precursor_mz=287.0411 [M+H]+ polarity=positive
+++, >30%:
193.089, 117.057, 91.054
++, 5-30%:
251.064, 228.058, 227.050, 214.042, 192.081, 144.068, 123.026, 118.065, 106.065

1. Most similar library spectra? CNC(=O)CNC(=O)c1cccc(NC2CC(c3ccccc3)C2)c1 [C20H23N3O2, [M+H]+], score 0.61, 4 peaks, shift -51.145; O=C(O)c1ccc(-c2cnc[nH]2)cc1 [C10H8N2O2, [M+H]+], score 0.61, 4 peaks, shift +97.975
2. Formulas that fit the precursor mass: C11H14Cl2F2O2 (-0.2 ppm), C12H14O4S2 (+1.7 ppm), C9H10ClF3N2O3 (+2.2 ppm), C15H11ClN2S (+2.4 ppm); 26 CHNOPSFCl formulas within 5 ppm
3. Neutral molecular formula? C15H11ClN2S
4. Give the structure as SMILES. S=c1[nH]cc(-c2ccccc2)n1-c1cccc(Cl)c1
5. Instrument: Orbitrap ID-X
6. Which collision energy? 60% (normalized)
